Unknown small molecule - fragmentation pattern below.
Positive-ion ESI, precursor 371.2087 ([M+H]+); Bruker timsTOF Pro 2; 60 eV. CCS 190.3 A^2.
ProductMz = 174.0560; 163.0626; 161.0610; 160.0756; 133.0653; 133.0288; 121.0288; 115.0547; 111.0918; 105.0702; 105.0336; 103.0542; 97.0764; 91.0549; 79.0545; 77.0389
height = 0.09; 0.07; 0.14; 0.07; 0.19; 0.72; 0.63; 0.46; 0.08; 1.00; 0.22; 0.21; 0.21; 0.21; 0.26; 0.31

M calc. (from [M+H]+): 371.2087 - 1.0073 = 370.2014 Da
10 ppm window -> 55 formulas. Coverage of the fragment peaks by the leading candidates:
C13H26N10OS +0.7 ppm, 100%
C20H26N4O3 +2.5 ppm, 100%
C15H27ClN8O +4.8 ppm, 100%
C14H27N8O2P +5.3 ppm, 100%
C13H23FN10O2 +6.7 ppm, 100%
Equal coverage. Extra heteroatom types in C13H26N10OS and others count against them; C20H26N4O3 stands (+2.5 ppm, RDBE 10).
Product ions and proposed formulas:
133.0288 C8H5O2+, loss of C12H22N4O
121.0288 C7H5O2+, loss of C13H22N4O
115.0547 C9H7+, loss of C11H20N4O3
105.0702 C8H9+, loss of C12H18N4O3
105.0336 C7H5O+, loss of C13H22N4O2; benzoyl
79.0545 C6H7+, loss of C14H20N4O3
77.0389 C6H5+, loss of C14H22N4O3; phenyl
Interpreted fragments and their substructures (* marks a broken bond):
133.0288 *COc1ccccc1C(*)=O
121.0288 *Oc1ccccc1C(*)=O
79.0545 *c1ccccc1*
77.0389 *c1ccccc1*
Answer: C20H26N4O3, C=CCOc1ccccc1C(=O)N1CCN(C(C)c2nc(CC)no2)CC1
